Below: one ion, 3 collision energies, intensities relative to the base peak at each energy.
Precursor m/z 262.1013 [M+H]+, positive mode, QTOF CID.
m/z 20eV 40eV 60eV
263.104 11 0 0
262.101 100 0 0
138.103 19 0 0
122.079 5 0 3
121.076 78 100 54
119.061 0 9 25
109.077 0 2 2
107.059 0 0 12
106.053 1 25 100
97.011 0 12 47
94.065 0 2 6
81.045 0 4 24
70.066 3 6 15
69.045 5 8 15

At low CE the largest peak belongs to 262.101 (C13H16N3OS+); by high CE, 106.053 (C6H6N2+) is largest.
{"formula": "C13H15N3OS", "smiles": "O=C(Cc1cccs1)N1CCCC1c1ncc[nH]1"}
